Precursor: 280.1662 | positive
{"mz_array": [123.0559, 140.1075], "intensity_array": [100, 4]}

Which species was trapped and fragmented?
[M+H]+
Possible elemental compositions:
C14H21N3O3 (+2.3 ppm), C12H23F2N3S (+3.0 ppm), C9H22ClN7O (+5.3 ppm), C14H21F4N (-7.5 ppm), C14H24ClF2N (+8.6 ppm); 11 CHNOPSFCl formulas within 10 ppm
Composition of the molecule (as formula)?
C14H21N3O3
Ring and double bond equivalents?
6
Inferred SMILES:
C(CC1CCCCN1C(=O)c1cc(C)n(C)n1)C(=O)O
MS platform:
Bruker timsTOF Pro 2
CE:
40 eV
Collision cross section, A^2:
161.7
